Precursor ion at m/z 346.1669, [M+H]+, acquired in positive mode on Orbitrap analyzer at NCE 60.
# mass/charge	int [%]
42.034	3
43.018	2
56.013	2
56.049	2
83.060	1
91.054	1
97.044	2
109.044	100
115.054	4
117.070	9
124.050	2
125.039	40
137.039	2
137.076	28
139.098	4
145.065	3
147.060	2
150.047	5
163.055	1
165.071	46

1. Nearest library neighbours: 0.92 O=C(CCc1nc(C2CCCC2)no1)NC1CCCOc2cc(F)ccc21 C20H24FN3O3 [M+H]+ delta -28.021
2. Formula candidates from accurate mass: C17H20FN5O2 (-1.4 ppm), C12H20F5N5O (+2.4 ppm), C19H24ClN3O (-3.4 ppm), C11H25ClFN5O4 (+5.0 ppm); 26 CHNOPSFCl formulas within 5 ppm
3. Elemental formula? C17H20FN5O2
4. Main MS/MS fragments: 165.071 C10H10FO+, 125.039 C7H6FO+, 109.044 C7H6F+
5. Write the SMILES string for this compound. N1(C(=O)NC2CCCOc3cc(F)ccc32)CCn2nc(C)nc2C1
